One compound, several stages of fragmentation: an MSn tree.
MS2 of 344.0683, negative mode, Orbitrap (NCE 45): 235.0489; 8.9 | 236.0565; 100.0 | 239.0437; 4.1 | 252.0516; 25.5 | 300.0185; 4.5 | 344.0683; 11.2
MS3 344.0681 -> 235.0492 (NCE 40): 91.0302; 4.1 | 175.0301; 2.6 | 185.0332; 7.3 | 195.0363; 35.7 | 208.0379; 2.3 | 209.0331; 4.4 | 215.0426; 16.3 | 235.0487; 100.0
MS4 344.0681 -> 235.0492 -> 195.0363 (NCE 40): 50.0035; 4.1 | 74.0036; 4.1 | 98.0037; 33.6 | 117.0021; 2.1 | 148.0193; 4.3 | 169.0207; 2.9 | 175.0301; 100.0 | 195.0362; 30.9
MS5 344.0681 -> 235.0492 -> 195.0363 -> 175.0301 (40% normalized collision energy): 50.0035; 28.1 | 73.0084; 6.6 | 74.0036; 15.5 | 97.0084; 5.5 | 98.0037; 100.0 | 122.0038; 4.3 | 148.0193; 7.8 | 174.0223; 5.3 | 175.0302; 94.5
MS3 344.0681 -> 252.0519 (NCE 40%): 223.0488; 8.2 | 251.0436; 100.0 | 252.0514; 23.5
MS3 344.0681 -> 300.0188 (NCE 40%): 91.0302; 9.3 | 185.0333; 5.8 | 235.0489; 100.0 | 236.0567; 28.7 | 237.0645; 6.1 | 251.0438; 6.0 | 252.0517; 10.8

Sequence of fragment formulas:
C14H13F3N3O2S- -(C2H7NO2S)-> C12H6F3N2- -(F2H2)-> C12H4FN2- -(FH)-> C12H3N2-
C14H13F3N3O2S- -(C2H6N)-> C12H7F3N2O2S-
Give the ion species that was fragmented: [M-H]-. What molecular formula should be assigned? C14H14F3N3O2S. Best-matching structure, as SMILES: CN(C)S(=O)(=O)c1ccc(Nc2cccc(C(F)(F)F)c2)nc1.
